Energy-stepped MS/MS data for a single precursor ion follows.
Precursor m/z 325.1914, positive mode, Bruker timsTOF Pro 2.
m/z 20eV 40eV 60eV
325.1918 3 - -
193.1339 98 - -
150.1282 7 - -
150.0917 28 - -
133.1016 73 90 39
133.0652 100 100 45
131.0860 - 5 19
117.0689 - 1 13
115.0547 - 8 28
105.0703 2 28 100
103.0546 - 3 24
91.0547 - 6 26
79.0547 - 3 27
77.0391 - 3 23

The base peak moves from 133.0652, C9H9O+, at the lowest energy to 105.0703, C8H9+, at the highest.
Which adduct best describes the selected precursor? [M+H]+. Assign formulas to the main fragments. 193.1339 C11H17N2O+, 150.0917 C9H12NO+, 133.1016 C10H13+, 133.0652 C9H9O+, 131.0860 C10H11+, 117.0689 C9H9+, 115.0547 C9H7+, 105.0703 C8H9+. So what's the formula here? C20H24N2O2. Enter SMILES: Cc1ccc(CCNC(=O)NC2c3ccccc3CC2O)c(C)c1. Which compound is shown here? 1-[2-(2,4-dimethylphenyl)ethyl]-3-[(1S,2R)-2-hydroxy-2,3-dihydro-1H-inden-1-yl]urea.
